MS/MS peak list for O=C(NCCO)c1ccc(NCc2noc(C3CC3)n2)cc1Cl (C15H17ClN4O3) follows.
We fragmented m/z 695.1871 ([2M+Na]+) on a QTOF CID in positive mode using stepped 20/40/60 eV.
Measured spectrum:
big peaks: 359.0880 [C15H17ClN4NaO3+] | mid-size peaks: 276.0539 [C13H11ClN3O2+] 135.0558 [C7H7N2O+]
